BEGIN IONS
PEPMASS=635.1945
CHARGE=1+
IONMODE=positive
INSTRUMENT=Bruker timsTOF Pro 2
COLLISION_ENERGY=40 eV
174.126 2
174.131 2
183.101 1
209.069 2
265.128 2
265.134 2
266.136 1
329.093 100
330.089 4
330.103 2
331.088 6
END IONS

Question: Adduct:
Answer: [2M+Na]+
Question: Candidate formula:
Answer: C15H18N2O3S
Question: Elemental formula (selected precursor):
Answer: C30H36N4NaO6S2+
Question: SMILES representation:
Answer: CC1(C)CCN(S(=O)(=O)Cc2ccon2)c2ccccc21
